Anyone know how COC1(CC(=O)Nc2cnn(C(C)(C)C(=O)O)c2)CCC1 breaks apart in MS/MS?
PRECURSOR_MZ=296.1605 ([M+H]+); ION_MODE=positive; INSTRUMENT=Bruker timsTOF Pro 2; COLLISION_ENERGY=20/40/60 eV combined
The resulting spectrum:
peakList = [(82.041,19),(85.065,7),(110.035,65),(150.067,34),(168.077,17),(170.093,10),(178.098,19),(196.072,12),(218.129,49),(222.124,9),(250.155,16),(264.135,100),(296.161,33)]
